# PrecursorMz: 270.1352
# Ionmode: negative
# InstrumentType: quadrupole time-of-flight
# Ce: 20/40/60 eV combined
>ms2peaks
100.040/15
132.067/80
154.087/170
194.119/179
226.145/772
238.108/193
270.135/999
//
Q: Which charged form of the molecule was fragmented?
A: [M-H]-
Q: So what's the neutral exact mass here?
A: 271.1420
Q: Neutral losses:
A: CH4O (methanol) to 238.108, CO2 (carbon dioxide) to 226.145
Q: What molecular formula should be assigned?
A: C13H21NO5
Q: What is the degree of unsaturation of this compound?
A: 4
Q: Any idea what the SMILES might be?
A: COCC(OC)C(=O)N1CC2CCCC2(C(=O)O)C1
